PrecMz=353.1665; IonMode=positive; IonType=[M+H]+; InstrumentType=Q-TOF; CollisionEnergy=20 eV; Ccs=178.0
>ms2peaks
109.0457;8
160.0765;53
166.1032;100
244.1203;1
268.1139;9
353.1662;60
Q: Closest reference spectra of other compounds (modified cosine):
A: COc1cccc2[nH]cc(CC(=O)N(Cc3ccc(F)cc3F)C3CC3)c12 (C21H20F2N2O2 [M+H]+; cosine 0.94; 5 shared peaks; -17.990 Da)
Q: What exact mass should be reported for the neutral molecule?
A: 352.1587
Q: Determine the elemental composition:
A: C21H21FN2O2
Q: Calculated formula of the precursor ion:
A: C21H22FN2O2+
Q: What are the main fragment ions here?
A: 166.1032 C10H13FN+; 109.0457 C7H6F+
Q: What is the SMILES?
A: COc1cccc2[nH]cc(CC(=O)N(Cc3ccccc3F)C3CC3)c12
